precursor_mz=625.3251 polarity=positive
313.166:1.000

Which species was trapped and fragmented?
[2M+H]+
Formula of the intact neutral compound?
C17H20N4O2
Composition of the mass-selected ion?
C34H41N8O4+
Peak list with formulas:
313.166 C17H21N4O2+
Instrument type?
Bruker timsTOF Pro 2
Collision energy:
20 eV
CCS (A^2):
248.6
